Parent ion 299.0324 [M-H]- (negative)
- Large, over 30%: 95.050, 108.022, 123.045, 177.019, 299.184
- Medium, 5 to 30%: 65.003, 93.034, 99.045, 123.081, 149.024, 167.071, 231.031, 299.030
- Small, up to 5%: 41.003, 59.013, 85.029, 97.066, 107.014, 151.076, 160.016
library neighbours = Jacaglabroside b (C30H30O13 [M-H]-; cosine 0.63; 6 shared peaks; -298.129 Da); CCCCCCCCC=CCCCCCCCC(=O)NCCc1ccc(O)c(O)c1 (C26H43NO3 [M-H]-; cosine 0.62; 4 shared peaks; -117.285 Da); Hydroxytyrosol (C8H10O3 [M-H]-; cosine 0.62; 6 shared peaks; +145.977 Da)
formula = C13H13ClO6
precursor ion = C13H12ClO6-
fragments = 177.019 C9H5O4-; 160.016 C9H4O3-; 149.024 C8H5O3-; 59.013 C2H3O2-; 41.003 C2HO-
smiles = COc1cc(O)c2c(=O)oc(C(O)C(O)CCl)cc2c1
instrument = Orbitrap ID-X, MSn scans merged into one pseudo-MS2
collision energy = NCE 20/40/45/60 merged
